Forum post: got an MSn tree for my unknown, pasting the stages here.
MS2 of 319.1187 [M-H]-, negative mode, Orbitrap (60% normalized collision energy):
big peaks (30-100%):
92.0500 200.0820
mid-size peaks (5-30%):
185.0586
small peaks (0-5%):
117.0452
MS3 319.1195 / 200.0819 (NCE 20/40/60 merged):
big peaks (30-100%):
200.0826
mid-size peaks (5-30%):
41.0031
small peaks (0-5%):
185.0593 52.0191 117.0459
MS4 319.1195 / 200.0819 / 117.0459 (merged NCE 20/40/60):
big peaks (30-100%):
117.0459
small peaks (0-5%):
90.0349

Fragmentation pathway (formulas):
C18H15N4O2-, minus C7H5NO gives C11H10N3O-, minus C4H5NO gives C7H5N2-
formula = C18H16N4O2
smiles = Cn1nc(-c2cccc(NC(=O)Nc3ccccc3)c2)ccc1=O
